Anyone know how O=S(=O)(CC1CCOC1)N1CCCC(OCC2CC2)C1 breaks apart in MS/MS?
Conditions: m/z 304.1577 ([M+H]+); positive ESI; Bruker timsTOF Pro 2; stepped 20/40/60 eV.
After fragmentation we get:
strong (>30%): 114.0918 [C6H12NO+] 240.1965
medium (5-30%): 84.0813 [C5H10N+] 96.0812 [C6H10N+] 168.1388 232.1007 [C10H18NO3S+] 304.1583 [C14H26NO4S+]
weak (<5%): 250.1113 [C10H20NO4S+]
